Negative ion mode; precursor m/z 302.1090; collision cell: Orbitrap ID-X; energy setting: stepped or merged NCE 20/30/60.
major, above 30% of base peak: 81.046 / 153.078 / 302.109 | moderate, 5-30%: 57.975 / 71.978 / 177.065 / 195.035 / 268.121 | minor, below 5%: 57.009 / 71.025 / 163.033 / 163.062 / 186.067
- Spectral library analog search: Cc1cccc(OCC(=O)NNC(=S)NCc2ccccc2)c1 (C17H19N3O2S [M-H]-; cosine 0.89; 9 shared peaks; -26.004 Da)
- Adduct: [M-H]-
- Neutral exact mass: 303.1154
- Neutral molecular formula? C14H17N5OS
- Fragmentation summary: 195.035 C7H7N4OS-; 163.033 C8H7N2S-; 153.078 C6H9N4O-; 81.046 C4H5N2-; 71.978 CN2S-; 71.025 C2H3N2O-; 57.975 CNS-
- What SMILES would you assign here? Cc1ccn(CC(=O)NNC(=S)NCc2ccccc2)n1
